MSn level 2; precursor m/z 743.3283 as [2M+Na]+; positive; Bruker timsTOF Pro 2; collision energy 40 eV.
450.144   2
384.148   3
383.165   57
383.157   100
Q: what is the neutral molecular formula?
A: C20H20N6O
Q: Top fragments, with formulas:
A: 383.157 C20H20N6NaO+
